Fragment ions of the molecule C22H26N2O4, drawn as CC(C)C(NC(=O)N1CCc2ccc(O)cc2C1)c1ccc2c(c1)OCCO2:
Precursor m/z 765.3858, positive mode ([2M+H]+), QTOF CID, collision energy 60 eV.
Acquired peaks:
INTENSE, over 30%: 191.1075. MODERATE, 5 to 30%: 149.0602	176.0713. FAINT, up to 5%: 193.0978	247.1445.
